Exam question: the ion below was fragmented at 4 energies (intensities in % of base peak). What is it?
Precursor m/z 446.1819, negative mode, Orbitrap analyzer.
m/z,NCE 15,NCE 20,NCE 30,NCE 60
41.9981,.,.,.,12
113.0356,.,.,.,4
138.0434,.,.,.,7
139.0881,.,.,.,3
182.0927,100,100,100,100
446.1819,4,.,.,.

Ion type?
[M-H]-
Formula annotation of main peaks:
182.0927 C8H12N3O2-; 41.9981 CNO-
Identify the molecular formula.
C24H25N5O4
Best-matching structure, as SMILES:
c12ccccc1N(C(=O)c1cccc(NC(=O)N3CCC4(CC3)NC(=O)N(C)C4=O)c1)CC2
